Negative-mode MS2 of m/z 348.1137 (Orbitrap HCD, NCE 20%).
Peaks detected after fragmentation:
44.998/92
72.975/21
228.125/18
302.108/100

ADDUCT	[M+HCOO]-
NEUTRAL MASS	303.1154
FORMULA	C14H17N5OS
RDBE	9
GROUPS	amide; thioether; benzene ring; pyrimidine
NAME	2-[(4,6-diaminopyrimidin-2-yl)sulfanyl]-N-(1-phenylethyl)acetamide
SMILES	CC(NC(=O)CSc1nc(N)cc(N)n1)c1ccccc1
